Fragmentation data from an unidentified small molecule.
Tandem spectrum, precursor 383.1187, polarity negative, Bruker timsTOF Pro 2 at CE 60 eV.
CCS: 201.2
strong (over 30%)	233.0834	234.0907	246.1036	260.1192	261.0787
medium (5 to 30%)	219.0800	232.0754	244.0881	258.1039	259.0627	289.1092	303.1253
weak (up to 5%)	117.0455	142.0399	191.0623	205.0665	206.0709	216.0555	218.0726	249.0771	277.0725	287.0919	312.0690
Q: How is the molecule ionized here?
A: [M-H]-
Q: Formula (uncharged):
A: C19H20N4O3S
Q: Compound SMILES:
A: CC(C)C(=O)Nc1ccc(Nc2ncnc3ccc(S(C)(=O)=O)cc23)cc1
